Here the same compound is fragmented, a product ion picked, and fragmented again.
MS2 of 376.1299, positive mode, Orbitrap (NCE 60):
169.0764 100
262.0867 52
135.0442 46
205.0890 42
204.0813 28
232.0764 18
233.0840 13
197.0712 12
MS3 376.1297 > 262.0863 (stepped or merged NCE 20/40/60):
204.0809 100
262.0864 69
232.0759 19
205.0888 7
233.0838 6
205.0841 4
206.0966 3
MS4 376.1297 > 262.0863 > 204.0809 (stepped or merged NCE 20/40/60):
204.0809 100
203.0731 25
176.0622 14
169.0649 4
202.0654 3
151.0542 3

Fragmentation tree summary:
C21H18N3O4+ -(C4H6N2O2)-> C17H12NO2+ -(C2H2O2)-> C15H10N+
Q: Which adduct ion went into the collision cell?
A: [M+H]+
Q: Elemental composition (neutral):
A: C21H17N3O4
Q: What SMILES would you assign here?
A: O=C1NCC(=O)N2C1Cc1c([nH]c3ccccc13)C2c1ccc2c(c1)OCO2
Q: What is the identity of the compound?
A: Nortadalafil
